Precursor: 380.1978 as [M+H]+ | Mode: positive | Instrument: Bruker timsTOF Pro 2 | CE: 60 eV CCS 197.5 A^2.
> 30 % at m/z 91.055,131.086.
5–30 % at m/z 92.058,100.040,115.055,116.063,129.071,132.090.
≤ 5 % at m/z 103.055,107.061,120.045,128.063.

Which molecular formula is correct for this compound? C22H25N3O3. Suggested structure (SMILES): CCCN(C(=O)CCc1nc(-c2ccoc2)no1)C1CCc2ccccc2C1.
